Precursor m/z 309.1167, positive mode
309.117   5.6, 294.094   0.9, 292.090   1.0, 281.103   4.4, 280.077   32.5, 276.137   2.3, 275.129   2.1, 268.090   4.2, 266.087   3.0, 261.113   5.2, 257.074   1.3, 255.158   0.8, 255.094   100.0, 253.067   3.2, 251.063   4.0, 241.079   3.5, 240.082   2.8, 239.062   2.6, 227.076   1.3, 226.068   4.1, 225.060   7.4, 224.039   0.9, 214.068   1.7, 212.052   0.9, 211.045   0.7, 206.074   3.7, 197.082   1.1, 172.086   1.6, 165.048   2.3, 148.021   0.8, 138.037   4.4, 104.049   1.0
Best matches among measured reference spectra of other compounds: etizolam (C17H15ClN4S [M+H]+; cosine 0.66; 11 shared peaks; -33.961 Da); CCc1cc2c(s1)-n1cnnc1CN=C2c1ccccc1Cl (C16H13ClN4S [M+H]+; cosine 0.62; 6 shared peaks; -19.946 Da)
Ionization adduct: [M+H]+
Which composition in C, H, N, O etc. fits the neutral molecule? C17H16N4S
What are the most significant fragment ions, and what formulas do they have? 280.077 C15H12N4S+, 225.060 C14H11NS+, 138.037 C7H8NS+
double_bond_equivalents: 12
Structural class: Organoheterocyclic compounds / Thienodiazepines
Notes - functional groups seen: benzene ring, thiophene
Inferred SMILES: CCc1cc2c(s1)-n1c(C)nnc1CN=C2c1ccccc1
Which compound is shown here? Deschloroetizolam
Instrument: Orbitrap ID-X
Energy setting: 45% (normalized)
